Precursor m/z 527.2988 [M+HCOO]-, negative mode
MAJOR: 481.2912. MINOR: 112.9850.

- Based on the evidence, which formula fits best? C26H38N6O3
- Which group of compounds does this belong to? Carboxylic acids and derivatives / Amino acids, peptides, and analogues
- Write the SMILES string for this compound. NC(=O)C(Cc1ccccc1)NC(=O)C(CCCN=C(N)N)NC(=O)C12CC3CC(CC(C3)C1)C2
- Instrument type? Orbitrap ID-X
- Collision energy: 20% (normalized)
